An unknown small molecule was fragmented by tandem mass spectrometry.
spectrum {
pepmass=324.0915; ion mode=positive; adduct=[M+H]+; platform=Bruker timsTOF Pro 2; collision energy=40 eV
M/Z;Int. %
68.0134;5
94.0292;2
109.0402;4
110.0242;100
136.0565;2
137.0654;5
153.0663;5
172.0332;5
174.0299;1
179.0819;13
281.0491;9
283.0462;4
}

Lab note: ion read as [M+H]+, so M = 324.0915 - 1.0073 = 323.0842 Da.
Of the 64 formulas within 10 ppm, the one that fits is C15H15ClFN3O2 (+1.7 ppm, RDBE 9).
With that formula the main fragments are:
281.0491 C13H11ClFN2O2+, loss of C2H5N
179.0819 C9H11N2O2+, loss of C6H5ClFN
137.0654 C8H8FN+, loss of C7H8ClN2O2
110.0242 C5H4NO2+, loss of C10H12ClFN2
68.0134 C3H2NO+, loss of C12H14ClFN2O
Fragment-to-structure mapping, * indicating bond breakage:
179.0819 *CCN(CC*)C(=O)c1ncoc1C
110.0242 *C(=O)c1ncoc1C
68.0134 *c1ncoc1*
Formula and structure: C15H15ClFN3O2; Cc1ocnc1C(=O)N1CCN(c2ccc(F)cc2Cl)CC1
